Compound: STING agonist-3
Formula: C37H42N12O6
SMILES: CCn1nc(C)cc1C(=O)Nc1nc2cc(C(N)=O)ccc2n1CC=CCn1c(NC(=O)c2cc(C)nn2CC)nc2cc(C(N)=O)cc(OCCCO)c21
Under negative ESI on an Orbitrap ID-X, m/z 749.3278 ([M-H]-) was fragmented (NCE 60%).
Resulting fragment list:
dominant, above 30% of base peak: 201.0413 [C9H5N4O2-]. intermediate, 5-30%: 158.0354 [C8H4N3O-], 216.0285, 217.0362, 241.0727 [C12H9N4O2-], 275.0783 [C12H11N4O4-], 311.0891, 326.1131.
